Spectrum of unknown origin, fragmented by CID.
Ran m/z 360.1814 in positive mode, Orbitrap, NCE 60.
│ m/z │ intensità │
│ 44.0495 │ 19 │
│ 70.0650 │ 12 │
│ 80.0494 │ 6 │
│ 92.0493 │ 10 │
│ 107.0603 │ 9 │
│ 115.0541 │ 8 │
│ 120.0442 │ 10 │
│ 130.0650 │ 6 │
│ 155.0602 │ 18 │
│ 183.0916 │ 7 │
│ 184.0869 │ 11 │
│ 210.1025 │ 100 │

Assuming [M+H]+, what neutral mass results? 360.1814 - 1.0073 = 359.1741 Da.
26 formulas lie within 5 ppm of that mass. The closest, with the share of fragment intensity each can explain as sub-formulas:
C13H25N7O3S +0.5 ppm, 37%
C21H21N5O -1.4 ppm, 100%
C16H21F4N5 +2.3 ppm, 32%
C18H22FN5O2 -4.5 ppm, 100%
C9H24F2N9O2P -4.8 ppm, 81%
Parsimony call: C21H21N5O (-1.4 ppm, RDBE 14) beats C18H22FN5O2, which covers the fragments equally but needs more heteroatom kinds.
Reading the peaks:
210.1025 C13H12N3+, loss of C8H10N2O
184.0869 C11H10N3+, loss of C10H12N2O
155.0602 C10H7N2+, loss of C11H15N3O
70.0650 C4H8N+, loss of C17H14N4O
44.0495 C2H6N+, loss of C19H16N4O
Annotated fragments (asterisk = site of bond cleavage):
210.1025 *C1CN(c2ccc(-c3ccccc3)nn2)C1
155.0602 *c1ccc(-c2ccccc2)nn1
What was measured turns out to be c1(-c2ccccc2)ccc(N2CC(N(C)C(=O)Cc3cccnc3)C2)nn1, i.e. C21H21N5O.
